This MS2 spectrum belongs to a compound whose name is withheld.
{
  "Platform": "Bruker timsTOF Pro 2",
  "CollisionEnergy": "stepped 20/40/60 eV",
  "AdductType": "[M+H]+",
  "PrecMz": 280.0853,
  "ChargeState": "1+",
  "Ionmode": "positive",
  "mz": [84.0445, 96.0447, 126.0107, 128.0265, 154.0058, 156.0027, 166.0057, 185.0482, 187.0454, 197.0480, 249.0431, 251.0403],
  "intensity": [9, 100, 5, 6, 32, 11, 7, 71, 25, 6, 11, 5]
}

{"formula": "C13H14ClN3O2", "smiles": "CNC(=O)c1ccc(NCc2ncc(C)o2)cc1Cl", "name": "2-chloro-N-methyl-4-{[(5-methyl-1,3-oxazol-2-yl)methyl]amino}benzamide"}
